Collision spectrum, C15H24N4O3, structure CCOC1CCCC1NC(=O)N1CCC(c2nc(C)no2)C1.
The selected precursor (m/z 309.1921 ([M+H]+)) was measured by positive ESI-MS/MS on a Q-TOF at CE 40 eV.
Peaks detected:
67.055 , 58 C5H7+
70.066 , 67 C4H8N+
80.050 , 62 C5H6N+
81.034 , 96 C5H5O+
83.025 , 122 C3H3N2O+
96.045 , 62 C5H6NO+
97.077 , 47 C5H9N2+
98.061 , 180 C5H8NO+
109.077 , 43 C6H9N2+
124.040 , 62 C6H6NO2+
125.072 , 318 C6H9N2O+
137.072 , 133 C7H9N2O+
151.051 , 74 C7H7N2O2+
154.098 , 327 C7H12N3O+
180.077 , 1000 C8H10N3O2+
263.151 , 79 C13H19N4O2+
